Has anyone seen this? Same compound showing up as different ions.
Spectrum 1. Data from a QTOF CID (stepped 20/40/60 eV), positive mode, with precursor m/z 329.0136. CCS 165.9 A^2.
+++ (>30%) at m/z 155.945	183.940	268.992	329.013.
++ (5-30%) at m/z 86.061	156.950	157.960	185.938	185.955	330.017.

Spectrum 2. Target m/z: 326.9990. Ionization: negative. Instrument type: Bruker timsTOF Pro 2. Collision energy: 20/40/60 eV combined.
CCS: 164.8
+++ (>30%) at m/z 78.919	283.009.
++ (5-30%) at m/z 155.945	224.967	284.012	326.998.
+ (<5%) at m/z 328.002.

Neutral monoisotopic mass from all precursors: 328.0063 from 329.0136 as [M+H]+, 328.0063 from 326.9990 as [M-H]-.
Predicted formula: C12H13BrN2O4. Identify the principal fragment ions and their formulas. from the [M+H]+ precursor, 268.992 C10H10BrN2O2+, 185.955 C6H5BrNO+, 183.940 C6H3BrNO+, 155.945 C5H3BrN+, 86.061 C4H8NO+. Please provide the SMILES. O=C(O)CC1COCCN1C(=O)c1cncc(Br)c1.
